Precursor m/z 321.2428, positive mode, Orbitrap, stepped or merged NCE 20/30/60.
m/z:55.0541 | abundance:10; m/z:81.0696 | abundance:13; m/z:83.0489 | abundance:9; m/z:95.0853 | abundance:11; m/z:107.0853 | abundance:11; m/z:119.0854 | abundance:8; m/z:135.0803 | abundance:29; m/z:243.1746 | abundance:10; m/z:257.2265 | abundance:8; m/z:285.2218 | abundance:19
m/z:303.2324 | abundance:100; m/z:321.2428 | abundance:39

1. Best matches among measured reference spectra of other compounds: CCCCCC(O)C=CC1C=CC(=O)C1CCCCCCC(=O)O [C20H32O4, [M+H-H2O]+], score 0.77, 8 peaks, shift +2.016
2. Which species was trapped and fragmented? [M+H]+
3. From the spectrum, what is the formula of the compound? C20H32O3
4. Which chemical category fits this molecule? Diterpenoids
5. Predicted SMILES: CC1=CC(=O)CC2C1(C)CCC(C)C2(C)CCC(C)CC(=O)O
6. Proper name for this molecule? DITERPENE DERIV 329
7. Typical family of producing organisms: Asteraceae
